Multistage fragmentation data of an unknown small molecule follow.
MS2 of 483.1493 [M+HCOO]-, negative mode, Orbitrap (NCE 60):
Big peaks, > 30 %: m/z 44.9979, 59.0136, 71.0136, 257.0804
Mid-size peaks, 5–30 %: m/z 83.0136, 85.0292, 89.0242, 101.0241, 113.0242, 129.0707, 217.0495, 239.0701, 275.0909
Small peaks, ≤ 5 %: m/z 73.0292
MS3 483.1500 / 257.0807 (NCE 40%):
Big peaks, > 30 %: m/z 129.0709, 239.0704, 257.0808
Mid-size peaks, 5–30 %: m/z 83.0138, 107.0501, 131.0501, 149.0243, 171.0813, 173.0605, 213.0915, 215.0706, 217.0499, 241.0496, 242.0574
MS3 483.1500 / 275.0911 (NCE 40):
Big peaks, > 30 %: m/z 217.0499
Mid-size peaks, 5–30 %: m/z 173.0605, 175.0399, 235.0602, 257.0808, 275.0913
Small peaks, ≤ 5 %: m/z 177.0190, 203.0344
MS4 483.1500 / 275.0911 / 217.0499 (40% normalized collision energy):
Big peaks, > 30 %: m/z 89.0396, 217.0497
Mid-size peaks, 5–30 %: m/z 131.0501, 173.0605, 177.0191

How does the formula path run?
C22H27O12-, minus C7H14O8 gives C15H13O4-
C22H27O12-, minus C7H12O7 gives C15H15O5-, minus C3H6O gives C12H9O4-
MolecularFormula:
C21H26O10
Chemical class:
1-benzopyrans
To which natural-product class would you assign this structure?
Polyketides > Chromanes
SMILES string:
c12c(O)c3c(cc1oc(C)cc2=O)OC(C(C)(C)OC1OC(CO)C(O)C(O)C1O)C3
So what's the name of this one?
Monnieriside g
